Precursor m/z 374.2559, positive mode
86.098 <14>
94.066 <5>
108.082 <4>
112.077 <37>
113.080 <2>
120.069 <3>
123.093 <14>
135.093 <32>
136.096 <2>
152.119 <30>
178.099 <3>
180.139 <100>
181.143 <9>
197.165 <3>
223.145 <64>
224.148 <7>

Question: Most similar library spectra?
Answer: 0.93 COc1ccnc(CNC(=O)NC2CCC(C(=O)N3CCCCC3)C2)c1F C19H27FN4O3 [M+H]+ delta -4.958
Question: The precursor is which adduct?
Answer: [M+H]+
Question: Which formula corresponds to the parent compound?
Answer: C20H31N5O2
Question: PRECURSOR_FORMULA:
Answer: C20H32N5O2+
Question: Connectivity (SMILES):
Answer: Cn1ncc(C2CC2)c1CNC(=O)NC1CCC(C(=O)N2CCCCC2)C1
Question: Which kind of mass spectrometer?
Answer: Bruker timsTOF Pro 2
Question: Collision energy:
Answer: 40 eV
Question: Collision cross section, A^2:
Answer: 196.1
